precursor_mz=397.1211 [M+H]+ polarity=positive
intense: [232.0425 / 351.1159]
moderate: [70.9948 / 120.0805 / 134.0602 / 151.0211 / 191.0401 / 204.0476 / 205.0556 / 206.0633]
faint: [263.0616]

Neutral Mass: 396.1144
Candidate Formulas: C12H24Cl2F2N4O4 (-1.1 ppm), C21H20N2O4S (-1.4 ppm), C15H23Cl2FN4O3 (+1.8 ppm); 89 CHNOPSFCl formulas within 5 ppm
Formula: C21H20N2O4S
Neutral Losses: CH2O2 (formic acid (or H2O + CO)) to 351.1159
Rdbe: 13
Class: Carboxylic acids and derivatives / Amino acids, peptides, and analogues
Smiles: COc1cccc(-c2nc(C)c(C(=O)NC(Cc3ccccc3)C(=O)O)s2)c1
Name: EiM08-12838
Instrument: Orbitrap ID-X
Collision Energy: NCE 45%
